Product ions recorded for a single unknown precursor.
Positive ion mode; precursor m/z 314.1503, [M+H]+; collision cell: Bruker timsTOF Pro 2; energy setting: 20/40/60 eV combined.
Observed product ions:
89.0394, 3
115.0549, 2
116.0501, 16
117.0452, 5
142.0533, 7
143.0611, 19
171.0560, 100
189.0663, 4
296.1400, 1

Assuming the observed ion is [M+H]+, M is 314.1503 - 1.0073 = 313.1430 Da.
Of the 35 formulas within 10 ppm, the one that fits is C17H19N3O3 (+1.2 ppm, RDBE 10).
The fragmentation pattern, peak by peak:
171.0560 C10H7N2O+, loss of C7H13NO2
143.0611 C9H7N2+, loss of C8H13NO3
142.0533 C9H6N2+, loss of C8H14NO3
116.0501 C8H6N+, loss of C9H14N2O3
89.0394 C7H5+, loss of C10H15N3O3
Annotated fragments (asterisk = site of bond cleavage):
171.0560 *C(=O)c1ccc(-n2cccn2)cc1
143.0611 *c1ccc(-n2cccn2)cc1
142.0533 *c1ccc(-n2cccn2)cc1
Pretty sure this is CC(CN(C(=O)c1ccc(-n2cccn2)cc1)C1CC1)C(=O)O - formula checks out as C17H19N3O3.
